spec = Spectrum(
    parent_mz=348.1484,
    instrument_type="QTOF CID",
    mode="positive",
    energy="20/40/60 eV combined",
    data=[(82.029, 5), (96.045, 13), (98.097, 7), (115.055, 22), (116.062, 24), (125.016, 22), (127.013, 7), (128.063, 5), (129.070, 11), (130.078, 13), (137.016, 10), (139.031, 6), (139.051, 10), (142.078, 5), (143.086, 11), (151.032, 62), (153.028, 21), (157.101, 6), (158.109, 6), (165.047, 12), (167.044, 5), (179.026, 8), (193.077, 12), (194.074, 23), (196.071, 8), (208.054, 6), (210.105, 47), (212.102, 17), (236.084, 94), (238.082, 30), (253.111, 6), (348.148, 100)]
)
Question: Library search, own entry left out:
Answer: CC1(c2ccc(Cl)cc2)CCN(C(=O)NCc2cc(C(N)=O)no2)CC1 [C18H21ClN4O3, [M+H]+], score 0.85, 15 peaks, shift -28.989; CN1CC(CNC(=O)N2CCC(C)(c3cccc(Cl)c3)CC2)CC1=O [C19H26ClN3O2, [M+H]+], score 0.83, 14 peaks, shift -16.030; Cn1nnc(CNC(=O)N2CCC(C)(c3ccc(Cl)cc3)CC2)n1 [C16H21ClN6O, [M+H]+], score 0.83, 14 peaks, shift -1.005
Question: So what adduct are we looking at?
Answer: [M+H]+
Question: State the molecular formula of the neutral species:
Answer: C18H22ClN3O2
Question: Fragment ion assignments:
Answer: 236.084 C13H15ClNO+, 210.105 C12H17ClN+, 194.074 C11H13ClN+, 151.032 C9H8Cl+, 125.016 C7H6Cl+, 116.062 C9H8+, 115.055 C9H7+, 96.045 C5H6NO+
Question: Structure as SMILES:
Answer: Cc1cc(CNC(=O)N2CCC(C)(c3ccc(Cl)cc3)CC2)on1
